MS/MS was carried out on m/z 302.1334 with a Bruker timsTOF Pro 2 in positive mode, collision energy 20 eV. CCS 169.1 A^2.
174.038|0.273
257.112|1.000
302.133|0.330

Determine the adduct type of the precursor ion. [M+H]+
Molecular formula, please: C16H19N3OS
RDBE: 9
Substructures: amide, tertiary amine, benzene ring, piperidine, thiazole
Give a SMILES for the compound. N1(Cc2csc(-c3ccccc3)n2)CCCCC1C(N)=O
State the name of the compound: 1-[(2-phenyl-1,3-thiazol-4-yl)methyl]piperidine-2-carboxamide
